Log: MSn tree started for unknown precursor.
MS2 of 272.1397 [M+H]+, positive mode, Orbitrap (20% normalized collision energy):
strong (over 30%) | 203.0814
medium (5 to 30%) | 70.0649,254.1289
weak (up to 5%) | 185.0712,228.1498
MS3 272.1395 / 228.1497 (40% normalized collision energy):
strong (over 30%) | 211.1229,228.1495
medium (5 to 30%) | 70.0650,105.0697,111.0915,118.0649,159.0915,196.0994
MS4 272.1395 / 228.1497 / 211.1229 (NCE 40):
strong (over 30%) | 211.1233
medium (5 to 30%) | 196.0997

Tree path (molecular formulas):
C15H18N3O2+, minus CO2 gives C14H18N3+, minus H3N gives C14H15N2+
Formula	C15H17N3O2
Smiles	Cc1ccc(-c2cc(C(=O)NC3(CO)CC3)[nH]n2)cc1
